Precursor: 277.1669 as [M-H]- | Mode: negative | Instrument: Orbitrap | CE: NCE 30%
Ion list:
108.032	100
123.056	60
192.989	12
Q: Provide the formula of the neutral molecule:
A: C14H22N4O2
Q: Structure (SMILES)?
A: COc1ccc(NC(=O)NCC2CCN(C)CC2)cn1
